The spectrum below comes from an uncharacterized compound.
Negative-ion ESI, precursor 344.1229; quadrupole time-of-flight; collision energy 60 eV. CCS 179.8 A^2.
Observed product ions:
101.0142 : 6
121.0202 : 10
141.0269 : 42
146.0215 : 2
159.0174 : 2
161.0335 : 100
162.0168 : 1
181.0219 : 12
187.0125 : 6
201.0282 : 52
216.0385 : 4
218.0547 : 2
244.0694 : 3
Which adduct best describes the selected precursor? [M-H]-
Formula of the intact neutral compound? C15H18F3N3O3
Propose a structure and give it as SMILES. COC1CCCCN(CC(=O)Nc2ccc(C(F)(F)F)nc2)C1=O
Name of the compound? 2-(3-methoxy-2-oxoazepan-1-yl)-N-[6-(trifluoromethyl)pyridin-3-yl]acetamide
